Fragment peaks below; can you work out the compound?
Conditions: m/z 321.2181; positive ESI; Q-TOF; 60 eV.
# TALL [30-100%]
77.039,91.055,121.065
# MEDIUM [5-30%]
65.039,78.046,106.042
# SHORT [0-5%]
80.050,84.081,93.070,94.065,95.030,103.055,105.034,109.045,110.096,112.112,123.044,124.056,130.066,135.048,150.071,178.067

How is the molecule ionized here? [M+H]+. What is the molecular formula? C18H28N2O3. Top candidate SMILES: COc1cccc(COC(C)C(=O)N2CCCC(C)C2CN)c1. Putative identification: 1-[2-(aminomethyl)-3-methylpiperidin-1-yl]-2-[(3-methoxyphenyl)methoxy]propan-1-one.
